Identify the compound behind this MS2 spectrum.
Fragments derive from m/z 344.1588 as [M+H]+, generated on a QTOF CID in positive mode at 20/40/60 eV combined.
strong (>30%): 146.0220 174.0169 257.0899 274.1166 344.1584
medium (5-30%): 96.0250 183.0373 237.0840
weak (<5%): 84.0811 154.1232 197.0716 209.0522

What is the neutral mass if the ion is [M+H]+? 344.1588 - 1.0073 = 343.1515 Da.
Accurate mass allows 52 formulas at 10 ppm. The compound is C16H20F3N3O2 (+2.2 ppm, 7 rings plus double bonds).
Interpretation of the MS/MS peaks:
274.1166 C12H15F3N3O+, loss of C4H6O
257.0899 C12H12F3N2O+, loss of C4H9NO
209.0522 C10H7F2N2O+, loss of C6H14FNO
174.0169 C7H3F3NO+, loss of C9H18N2O
154.1232 C9H16NO+, loss of C7H5F3N2O
146.0220 C6H3F3N+, loss of C10H18N2O2
84.0811 C5H10N+, loss of C11H11F3N2O2; tetrahydropyridinium (piperidine type)
Formula C16H20F3N3O2 - structure CC(C)C(=O)NC1CCCN(C(=O)c2cccnc2C(F)(F)F)C1.
